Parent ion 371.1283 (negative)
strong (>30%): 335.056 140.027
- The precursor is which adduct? [M-H]-
- Candidate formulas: C19H21ClN4O2 (+0.7 ppm), C14H26F2N2O3S2 (+0.8 ppm), C15H19F3N6S (+3.2 ppm), C17H20N6O2S (-3.4 ppm); 57 CHNOPSFCl formulas within 5 ppm
- Formula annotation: C19H21ClN4O2
- Ion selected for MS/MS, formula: C19H20ClN4O2-
- Major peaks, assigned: 140.027 C7H7ClN-
- Any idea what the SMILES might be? CNc1ccc(Cl)c(C(=O)NC2CCN(C(=O)c3ccncc3)CC2)c1
- Which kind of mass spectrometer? Orbitrap ID-X
- Collision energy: NCE 30%
